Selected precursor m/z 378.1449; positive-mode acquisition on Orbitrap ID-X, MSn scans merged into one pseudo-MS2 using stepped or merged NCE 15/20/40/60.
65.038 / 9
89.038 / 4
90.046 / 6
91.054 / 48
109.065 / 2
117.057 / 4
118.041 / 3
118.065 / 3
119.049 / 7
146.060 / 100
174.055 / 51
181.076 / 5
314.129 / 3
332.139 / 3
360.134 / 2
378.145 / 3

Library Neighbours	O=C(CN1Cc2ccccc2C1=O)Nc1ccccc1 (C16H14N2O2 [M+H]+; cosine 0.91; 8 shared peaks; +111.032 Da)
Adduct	[M+H]+
Formula	C21H19N3O4
Fragments	174.055 C10H8NO2+, 146.060 C9H8NO+, 119.049 C8H7O+, 91.054 C7H7+, 90.046 C7H6+
Class	Amino acids, peptides, and analogues
Smiles	O=C(CN1Cc2ccccc2C1=O)NC(Cc1c[nH]c2ccccc12)C(=O)O
